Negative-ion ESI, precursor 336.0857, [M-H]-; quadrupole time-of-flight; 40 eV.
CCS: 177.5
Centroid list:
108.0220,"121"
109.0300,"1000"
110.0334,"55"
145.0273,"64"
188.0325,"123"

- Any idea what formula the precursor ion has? C17H13F3NO3-
- Major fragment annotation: 188.0325 C8H5F3NO-; 145.0273 C7H4F3-; 109.0300 C6H5O2-; 108.0220 C6H4O2-
- What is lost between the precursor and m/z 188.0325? C9H8O2
- What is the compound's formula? C17H14F3NO3
- Structure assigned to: N-[(2,3-dihydro-1,4-benzodioxin-2-yl)methyl]-4-(trifluoromethyl)benzamide
- Translate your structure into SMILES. O=C(NCC1COc2ccccc2O1)c1ccc(C(F)(F)F)cc1
